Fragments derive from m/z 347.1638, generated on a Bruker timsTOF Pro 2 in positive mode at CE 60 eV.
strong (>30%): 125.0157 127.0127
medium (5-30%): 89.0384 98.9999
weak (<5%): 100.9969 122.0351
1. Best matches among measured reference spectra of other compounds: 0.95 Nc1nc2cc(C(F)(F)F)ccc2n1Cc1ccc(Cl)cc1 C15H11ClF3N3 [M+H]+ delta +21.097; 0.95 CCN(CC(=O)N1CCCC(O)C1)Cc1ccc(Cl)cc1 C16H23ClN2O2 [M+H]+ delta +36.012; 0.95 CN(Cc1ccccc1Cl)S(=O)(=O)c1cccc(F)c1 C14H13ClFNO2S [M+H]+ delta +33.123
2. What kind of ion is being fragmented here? [M+H]+
3. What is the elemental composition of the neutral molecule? C18H23ClN4O
4. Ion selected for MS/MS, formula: C18H24ClN4O+
5. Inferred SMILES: CCN(CCC1CC1)C(=O)Nc1cnn(Cc2ccc(Cl)cc2)c1
6. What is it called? 1-{1-[(4-chlorophenyl)methyl]-1H-pyrazol-4-yl}-3-(2-cyclopropylethyl)-3-ethylurea
